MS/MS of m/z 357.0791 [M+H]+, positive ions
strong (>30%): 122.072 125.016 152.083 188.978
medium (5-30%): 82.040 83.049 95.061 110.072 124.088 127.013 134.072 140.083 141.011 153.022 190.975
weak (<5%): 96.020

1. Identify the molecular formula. C14H17ClN4O3S
2. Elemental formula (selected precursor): C14H18ClN4O3S+
3. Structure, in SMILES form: Clc1cc(C)ccc1S(=O)(=O)NCC1CCOC1c1ncn[nH]1
4. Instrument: Bruker timsTOF Pro 2
5. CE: 40 eV
6. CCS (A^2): 176.8
